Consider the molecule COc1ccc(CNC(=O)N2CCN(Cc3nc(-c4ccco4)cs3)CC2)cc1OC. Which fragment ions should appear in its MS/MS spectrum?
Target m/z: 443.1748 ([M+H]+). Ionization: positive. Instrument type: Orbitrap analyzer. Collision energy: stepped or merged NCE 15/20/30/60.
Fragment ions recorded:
peaks <- data.frame(mass = c(282.124, 250.101, 164.016, 151.075, 99.091, 70.065, 56.049),
  intensity = c(2, 100, 5, 36, 64, 6, 5),
  annotation = c(NA, "C12H16N3OS+", "C8H6NOS+", "C9H11O2+", "C5H11N2+", "C4H8N+", "C3H6N+"))
